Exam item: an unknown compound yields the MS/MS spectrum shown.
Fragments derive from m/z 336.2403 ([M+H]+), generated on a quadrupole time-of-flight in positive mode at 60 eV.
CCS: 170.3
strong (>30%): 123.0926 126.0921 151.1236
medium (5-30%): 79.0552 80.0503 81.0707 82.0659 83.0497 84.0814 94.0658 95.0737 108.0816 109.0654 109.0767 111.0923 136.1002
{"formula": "C17H29N5O2", "smiles": "Cc1nn(C)c(C)c1CC(C)NC(=O)N1CCCC(CC(N)=O)C1", "name": "3-(carbamoylmethyl)-N-[1-(1,3,5-trimethyl-1H-pyrazol-4-yl)propan-2-yl]piperidine-1-carboxamide"}
